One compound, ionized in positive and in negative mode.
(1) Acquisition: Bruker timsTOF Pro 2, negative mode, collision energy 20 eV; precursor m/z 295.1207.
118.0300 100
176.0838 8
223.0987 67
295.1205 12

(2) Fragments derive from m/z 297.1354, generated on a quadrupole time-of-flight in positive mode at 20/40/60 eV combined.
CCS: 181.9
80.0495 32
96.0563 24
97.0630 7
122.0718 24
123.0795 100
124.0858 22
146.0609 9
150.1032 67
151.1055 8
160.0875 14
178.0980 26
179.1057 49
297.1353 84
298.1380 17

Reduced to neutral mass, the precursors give 296.1280 from 295.1207 as [M-H]-, 296.1281 from 297.1354 as [M+H]+.
Q: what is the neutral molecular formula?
C16H16N4O2
Fragment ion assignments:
from the [M-H]- precursor, 223.0987 C13H11N4-, 176.0838 C9H10N3O-, 118.0300 C7H4NO-
SMILES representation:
CC(Oc1ccc(C#N)cc1)C(=O)Nc1cc(C2CC2)n[nH]1
